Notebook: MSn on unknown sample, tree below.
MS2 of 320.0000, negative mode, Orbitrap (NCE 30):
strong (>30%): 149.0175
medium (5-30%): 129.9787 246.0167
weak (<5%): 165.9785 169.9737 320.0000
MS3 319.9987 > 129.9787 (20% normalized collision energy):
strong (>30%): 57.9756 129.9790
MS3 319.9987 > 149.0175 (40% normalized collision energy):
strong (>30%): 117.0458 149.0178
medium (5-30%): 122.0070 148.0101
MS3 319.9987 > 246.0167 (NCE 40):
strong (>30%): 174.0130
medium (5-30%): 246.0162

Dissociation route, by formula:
C13H10N3OS3- -(C9H6N2OS)-> C4H4NS2-
C13H10N3OS3- -(C6H5NOS2)-> C7H5N2S-
1. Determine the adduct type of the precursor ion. [M-H]-
2. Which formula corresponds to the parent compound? C13H11N3OS3
3. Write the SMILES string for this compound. Cc1csc(SCC(=O)Nc2nc3ccccc3s2)n1
